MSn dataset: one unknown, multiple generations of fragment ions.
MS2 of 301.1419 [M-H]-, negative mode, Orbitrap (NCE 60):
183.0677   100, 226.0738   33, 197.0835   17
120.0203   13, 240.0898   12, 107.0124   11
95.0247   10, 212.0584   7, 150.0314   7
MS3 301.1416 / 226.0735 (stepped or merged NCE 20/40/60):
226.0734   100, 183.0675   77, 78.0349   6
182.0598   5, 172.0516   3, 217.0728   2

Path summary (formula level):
C14H17N6O2-, minus C3H9NO gives C11H8N5O-
FORMULA	C14H18N6O2
SMILES	CCn1nccc1CN(CCO)c1ncnc2onc(C)c12
